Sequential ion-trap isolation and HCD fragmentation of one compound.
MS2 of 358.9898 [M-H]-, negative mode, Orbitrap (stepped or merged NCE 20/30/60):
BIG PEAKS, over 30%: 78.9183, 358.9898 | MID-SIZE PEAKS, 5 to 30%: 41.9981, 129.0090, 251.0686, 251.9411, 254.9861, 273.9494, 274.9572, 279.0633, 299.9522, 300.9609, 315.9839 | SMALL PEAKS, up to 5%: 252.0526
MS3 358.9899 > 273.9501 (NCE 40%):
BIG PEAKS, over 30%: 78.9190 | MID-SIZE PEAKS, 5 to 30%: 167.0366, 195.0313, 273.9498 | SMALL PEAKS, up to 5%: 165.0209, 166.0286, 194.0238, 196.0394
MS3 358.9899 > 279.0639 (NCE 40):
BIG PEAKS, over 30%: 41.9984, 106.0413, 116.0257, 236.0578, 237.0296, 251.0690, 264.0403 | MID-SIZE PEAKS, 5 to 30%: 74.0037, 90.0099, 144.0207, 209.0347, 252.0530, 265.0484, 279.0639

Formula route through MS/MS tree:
C13H8BrN6O2- -(BrH)-> C13H7N6O2-
{"formula": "C13H9BrN6O2", "smiles": "Cn1cc(-c2noc(-c3cc(Br)cc4[nH]c(=O)[nH]c34)n2)cn1"}
